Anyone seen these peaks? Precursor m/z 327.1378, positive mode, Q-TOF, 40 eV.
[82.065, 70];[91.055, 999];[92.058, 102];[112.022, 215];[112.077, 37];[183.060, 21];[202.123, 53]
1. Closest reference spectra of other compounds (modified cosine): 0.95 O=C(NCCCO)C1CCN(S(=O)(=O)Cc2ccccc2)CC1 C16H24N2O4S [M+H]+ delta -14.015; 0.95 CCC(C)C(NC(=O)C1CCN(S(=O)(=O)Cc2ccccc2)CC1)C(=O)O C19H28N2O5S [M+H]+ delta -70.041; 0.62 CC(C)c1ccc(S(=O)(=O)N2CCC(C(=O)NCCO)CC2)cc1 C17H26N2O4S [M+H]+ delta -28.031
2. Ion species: [M+H]+
3. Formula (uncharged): C15H22N2O4S
4. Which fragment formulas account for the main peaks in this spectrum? 112.077 C6H10NO+; 112.022 C5H6NS+; 91.055 C7H7+; 82.065 C5H8N+
5. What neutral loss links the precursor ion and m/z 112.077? C9H13NO3S
6. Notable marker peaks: 91.055 = benzyl/tropylium
7. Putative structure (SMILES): O=C(NCCO)C1CCN(S(=O)(=O)Cc2ccccc2)CC1
